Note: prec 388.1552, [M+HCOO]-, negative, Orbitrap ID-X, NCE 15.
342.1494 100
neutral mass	343.1566
formula	C15H25N3O4S
precursor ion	C16H26N3O6S-
fragments	342.1494 C15H24N3O4S-
smiles	COCCCN(C)C(=O)Nc1ccc(S(=O)(=O)N(C)C)c(C)c1
